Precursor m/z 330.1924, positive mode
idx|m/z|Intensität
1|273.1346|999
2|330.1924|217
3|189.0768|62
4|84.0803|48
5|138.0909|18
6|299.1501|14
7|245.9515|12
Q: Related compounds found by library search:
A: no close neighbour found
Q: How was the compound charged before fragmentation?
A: [M+H]+
Q: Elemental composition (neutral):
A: C17H23N5O2
Q: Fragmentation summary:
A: 273.1346 C14H17N4O2+, 189.0768 C9H9N4O+, 84.0803 C5H10N+
Q: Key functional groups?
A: tertiary amine; pyridine; piperazine; pyrimidine
Q: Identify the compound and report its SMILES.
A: CN1CCN(c2ncc3c(=O)n(CC4CCCO4)ccc3n2)CC1
Q: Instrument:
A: Orbitrap ID-X
Q: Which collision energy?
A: NCE 30
